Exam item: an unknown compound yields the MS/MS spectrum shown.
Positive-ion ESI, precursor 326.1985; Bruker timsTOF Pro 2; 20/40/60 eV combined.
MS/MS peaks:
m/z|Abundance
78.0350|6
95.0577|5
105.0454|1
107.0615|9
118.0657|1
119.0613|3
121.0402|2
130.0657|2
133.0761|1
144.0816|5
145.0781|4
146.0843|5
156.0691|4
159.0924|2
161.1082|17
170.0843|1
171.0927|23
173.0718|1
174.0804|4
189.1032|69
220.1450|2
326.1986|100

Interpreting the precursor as [M+H]+ gives M = 326.1985 - 1.0073, i.e. 325.1912 Da.
Only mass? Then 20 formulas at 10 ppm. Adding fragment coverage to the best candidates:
C15H24FN5O2 -0.6 ppm, 85%
C16H28N3O2P -2.1 ppm, 83%
C18H23N5O +3.0 ppm, 95%
Taking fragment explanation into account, C18H23N5O ranks highest (+3.0 ppm; RDBE 10).
Formulas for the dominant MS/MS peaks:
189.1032 C11H13N2O+, loss of C7H11N3
171.0927 C11H11N2+, loss of C7H13N3O
161.1082 C10H13N2+, loss of C8H11N3O
156.0691 C10H8N2+, loss of C8H16N3O
146.0843 C9H10N2+, loss of C9H14N3O
145.0781 C9H9N2+, loss of C9H15N3O
144.0816 C10H10N+, loss of C8H14N4O
107.0615 C6H7N2+, loss of C12H17N3O
78.0350 C5H4N+, loss of C13H20N4O
Result: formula C18H23N5O, SMILES CC1CN(c2ccccn2)CC1C(=O)N(C)CCc1cnccn1
Chiral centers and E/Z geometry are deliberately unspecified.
